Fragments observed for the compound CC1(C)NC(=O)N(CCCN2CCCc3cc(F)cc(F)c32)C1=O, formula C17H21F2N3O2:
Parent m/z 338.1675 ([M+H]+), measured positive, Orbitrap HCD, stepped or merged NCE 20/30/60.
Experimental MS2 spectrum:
m (5-30%): 58.0651 84.0444 113.0710 138.0915 155.1176 338.1677. s (30-100%): 141.1025 169.0972.
